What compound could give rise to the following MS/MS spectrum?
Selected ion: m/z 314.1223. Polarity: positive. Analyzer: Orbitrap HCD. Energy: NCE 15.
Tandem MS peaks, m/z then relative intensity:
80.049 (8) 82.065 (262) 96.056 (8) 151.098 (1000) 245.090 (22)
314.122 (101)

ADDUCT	[M+H]+
FORMULA	C13H14F3N5O
SMILES	FC(F)(F)c1cc(OC2CN(CCn3nccn3)C2)ccn1
